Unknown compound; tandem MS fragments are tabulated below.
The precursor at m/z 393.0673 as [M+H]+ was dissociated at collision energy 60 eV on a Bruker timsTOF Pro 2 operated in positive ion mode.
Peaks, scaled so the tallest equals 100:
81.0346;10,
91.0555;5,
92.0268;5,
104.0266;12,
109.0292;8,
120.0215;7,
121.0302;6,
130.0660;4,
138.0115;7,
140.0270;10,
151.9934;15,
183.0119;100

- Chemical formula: C18H17ClN2O4S
- Give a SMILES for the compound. CS(=O)(=O)c1ccccc1C(=O)NC1CCN(c2ccccc2Cl)C1=O
